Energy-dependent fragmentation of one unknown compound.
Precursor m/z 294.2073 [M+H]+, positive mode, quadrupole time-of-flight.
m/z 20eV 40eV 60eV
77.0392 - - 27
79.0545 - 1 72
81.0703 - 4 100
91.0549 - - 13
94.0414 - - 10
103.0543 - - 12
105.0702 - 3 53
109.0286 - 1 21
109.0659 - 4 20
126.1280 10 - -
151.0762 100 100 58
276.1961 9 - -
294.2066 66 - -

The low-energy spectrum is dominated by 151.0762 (C9H11O2+), the high-energy spectrum by 81.0703 (C6H9+).
Q: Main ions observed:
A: 151.0762 C9H11O2+; 126.1280 C8H16N+; 109.0659 C7H9O+; 109.0286 C6H5O2+; 105.0702 C8H9+; 103.0543 C8H7+; 91.0549 C7H7+; 81.0703 C6H9+
Q: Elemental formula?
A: C17H27NO3
Q: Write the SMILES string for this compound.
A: C(=O)(c1cc(C(C)C)oc1C)N1CCC(O)CC(C)(C)C1
